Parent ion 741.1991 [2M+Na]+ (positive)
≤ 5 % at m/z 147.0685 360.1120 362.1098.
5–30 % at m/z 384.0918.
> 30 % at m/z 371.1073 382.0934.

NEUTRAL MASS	359.1037
FORMULA	C18H18ClN3O3
SMILES	COCC(=O)N1CCCc2ccc(NC(=O)c3cc(Cl)ccn3)cc21
INSTRUMENT	Bruker timsTOF Pro 2
COLLISION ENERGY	20 eV
CCS	255.5
